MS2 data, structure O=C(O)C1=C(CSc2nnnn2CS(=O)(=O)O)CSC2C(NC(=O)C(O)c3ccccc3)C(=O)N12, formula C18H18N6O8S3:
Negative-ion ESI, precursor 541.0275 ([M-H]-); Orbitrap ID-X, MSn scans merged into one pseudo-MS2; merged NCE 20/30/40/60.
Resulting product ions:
41.0143	3
41.9983	24	CNO-
57.9754	12	CNS-
69.0091	6
72.9863	59
73.9703	17
79.9571	50	O3S-
80.9649	100	HO3S-
102.9968	8
132.9709	6
134.9865	6
135.9818	21
193.9565	3
194.9645	21
208.0429	2	C10H10NO2S-
262.0065	22
497.0365	2	C17H17N6O6S3-
541.0276	2	C18H17N6O8S3-
